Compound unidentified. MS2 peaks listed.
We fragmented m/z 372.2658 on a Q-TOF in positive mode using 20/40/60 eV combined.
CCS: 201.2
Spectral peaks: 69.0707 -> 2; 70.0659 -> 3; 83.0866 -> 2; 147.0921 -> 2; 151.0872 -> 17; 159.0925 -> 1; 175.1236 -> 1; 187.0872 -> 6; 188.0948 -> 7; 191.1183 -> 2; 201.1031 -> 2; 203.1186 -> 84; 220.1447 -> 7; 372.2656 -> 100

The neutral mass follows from [M+H]+ as 372.2658 - 1.0073 = 371.2585 Da.
Filtering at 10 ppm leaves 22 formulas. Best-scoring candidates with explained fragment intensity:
C19H34FN3O3 +0.3 ppm, 13%
C22H33N3O2 +3.4 ppm, 95%
C17H34ClN7 +5.7 ppm, 63%
C15H30FN9O +7.5 ppm, 26%
Since C22H33N3O2 explains more fragment intensity than any rival, it was chosen (+3.4 ppm, RDBE 8).
How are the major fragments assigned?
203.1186 C12H15N2O+, loss of C10H19NO
188.0948 C11H12N2O+, loss of C11H22NO
187.0872 C11H11N2O+, loss of C11H23NO
Hit: 1-[(oxan-4-yl)methyl]-4-{[4-(pyrrolidine-1-carbonyl)phenyl]methyl}piperazine, C22H33N3O2, O=C(c1ccc(CN2CCN(CC3CCOCC3)CC2)cc1)N1CCCC1
